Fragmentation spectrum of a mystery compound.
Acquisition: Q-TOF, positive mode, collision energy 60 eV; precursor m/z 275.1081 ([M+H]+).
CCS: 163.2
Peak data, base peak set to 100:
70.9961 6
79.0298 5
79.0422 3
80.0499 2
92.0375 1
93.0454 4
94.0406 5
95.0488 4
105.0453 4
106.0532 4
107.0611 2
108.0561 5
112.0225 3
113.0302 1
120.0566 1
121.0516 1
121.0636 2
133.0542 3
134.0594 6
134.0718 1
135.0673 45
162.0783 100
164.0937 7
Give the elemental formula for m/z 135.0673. C6H7N4+. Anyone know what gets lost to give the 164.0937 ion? C5H5NS. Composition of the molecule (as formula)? C12H14N6S. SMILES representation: Cc1nc2ccc(N(C)Cc3csc(C)n3)nn2n1.
